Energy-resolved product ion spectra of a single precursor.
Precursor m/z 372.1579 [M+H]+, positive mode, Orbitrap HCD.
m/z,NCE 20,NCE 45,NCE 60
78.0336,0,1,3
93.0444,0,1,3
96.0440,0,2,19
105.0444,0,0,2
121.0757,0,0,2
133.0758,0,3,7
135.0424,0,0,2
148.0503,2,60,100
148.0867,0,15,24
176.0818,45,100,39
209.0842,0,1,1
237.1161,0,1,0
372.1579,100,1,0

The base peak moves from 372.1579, C19H23ClN5O+, at the lowest energy to 148.0503, C7H6N3O+, at the highest.
{"fragments": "176.0818 C9H10N3O+; 148.0867 C8H10N3+; 148.0503 C7H6N3O+", "formula": "C19H22ClN5O", "class": "Diazinanes / Piperazines", "name": "trazodone", "smiles": "C(CCn1nc2ccccn2c1=O)N1CCN(c2cccc(Cl)c2)CC1"}
